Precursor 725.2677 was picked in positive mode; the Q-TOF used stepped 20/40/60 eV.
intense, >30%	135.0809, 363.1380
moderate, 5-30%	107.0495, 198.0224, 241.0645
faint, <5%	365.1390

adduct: [2M+H]+
formula: C18H22N2O4S
precursor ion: C36H45N4O8S2+
fragments: 198.0224 C8H8NO3S+, 135.0809 C9H11O+, 107.0495 C7H7O+
smiles: CCOc1ccc(CN(C)C(=O)c2cccc(S(=O)(=O)NC)c2)cc1
